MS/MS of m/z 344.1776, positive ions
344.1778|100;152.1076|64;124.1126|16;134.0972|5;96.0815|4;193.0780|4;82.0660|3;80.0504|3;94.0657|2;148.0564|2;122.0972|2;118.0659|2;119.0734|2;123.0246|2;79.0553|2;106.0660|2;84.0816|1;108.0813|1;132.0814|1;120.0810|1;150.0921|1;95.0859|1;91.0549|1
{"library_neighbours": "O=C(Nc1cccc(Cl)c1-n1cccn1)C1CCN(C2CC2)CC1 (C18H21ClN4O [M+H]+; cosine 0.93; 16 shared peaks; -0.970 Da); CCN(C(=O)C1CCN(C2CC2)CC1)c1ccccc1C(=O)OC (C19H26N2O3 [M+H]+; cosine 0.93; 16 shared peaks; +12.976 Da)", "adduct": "[M+H]+", "candidate_formulas": "C19H22FN3O2 (+2.1 ppm), C17H27FNO3P (-2.7 ppm), C14H28F2NO4P (-6.1 ppm); 46 CHNOPSFCl formulas within 10 ppm", "formula": "C19H22FN3O2", "fragments": "193.0780 C10H10FN2O+, 152.1076 C9H14NO+, 124.1126 C8H14N+, 96.0815 C6H10N+, 82.0660 C5H8N+", "rdbe": "10", "smiles": "Cc1c(NC(=O)C2CCN(C3CC3)CC2)noc1-c1ccccc1F", "instrument": "Bruker timsTOF Pro 2", "collision_energy": "20/40/60 eV combined", "ccs": "185.7"}
